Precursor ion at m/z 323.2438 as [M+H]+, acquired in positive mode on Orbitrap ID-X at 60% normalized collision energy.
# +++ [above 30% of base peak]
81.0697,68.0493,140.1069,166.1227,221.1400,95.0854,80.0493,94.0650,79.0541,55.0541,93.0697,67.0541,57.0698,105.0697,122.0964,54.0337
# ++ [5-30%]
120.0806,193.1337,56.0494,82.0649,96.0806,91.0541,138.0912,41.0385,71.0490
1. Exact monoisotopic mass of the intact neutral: 322.2369
2. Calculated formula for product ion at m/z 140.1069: C8H14NO+
3. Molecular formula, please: C17H30N4O2
4. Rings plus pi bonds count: 5
5. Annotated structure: CCOCc1nnc(N2CCC(C3CCOC3)C2)n1CC(C)C
